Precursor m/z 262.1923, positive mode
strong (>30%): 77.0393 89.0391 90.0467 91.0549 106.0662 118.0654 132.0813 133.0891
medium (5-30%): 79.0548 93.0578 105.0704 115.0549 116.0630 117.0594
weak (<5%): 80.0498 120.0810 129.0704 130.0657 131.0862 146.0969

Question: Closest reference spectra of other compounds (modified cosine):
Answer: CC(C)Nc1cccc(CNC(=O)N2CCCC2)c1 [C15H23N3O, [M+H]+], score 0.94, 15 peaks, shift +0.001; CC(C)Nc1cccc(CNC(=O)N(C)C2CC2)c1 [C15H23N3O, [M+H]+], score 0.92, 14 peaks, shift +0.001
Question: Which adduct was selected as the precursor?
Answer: [M+H]+
Question: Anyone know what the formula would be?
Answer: C15H23N3O
Question: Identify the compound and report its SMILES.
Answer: C=CCN(C)C(=O)NCc1cccc(NC(C)C)c1
Question: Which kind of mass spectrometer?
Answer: Bruker timsTOF Pro 2
Question: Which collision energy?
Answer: 60 eV
Question: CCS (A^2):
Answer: 166.3
